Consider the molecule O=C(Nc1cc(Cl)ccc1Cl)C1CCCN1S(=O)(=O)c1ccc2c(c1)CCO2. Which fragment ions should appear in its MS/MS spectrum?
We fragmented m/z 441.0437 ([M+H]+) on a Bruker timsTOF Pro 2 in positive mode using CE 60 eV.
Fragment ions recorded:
mz,intensity
119.049,100
135.044,35
91.054,23
183.011,17
147.055,3
70.065,2
